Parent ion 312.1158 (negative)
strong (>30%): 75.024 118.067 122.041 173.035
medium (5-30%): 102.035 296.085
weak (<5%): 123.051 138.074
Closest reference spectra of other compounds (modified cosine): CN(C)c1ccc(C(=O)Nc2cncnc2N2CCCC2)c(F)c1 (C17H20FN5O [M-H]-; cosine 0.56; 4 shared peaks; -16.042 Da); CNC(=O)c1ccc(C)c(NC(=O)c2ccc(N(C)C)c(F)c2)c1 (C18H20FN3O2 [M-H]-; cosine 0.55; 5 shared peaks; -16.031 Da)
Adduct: [M-H]-
Give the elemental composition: C17H16FN3O2
Structure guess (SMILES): c1cc(N(C)C)c(F)cc1C(=O)Nc1ccc2nc(C)oc2c1
Name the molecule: 4-(dimethylamino)-3-fluoro-N-(2-methyl-1,3-benzoxazol-6-yl)benzamide
Instrument: Bruker timsTOF Pro 2
Collision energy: 60 eV
CCS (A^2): 180.5
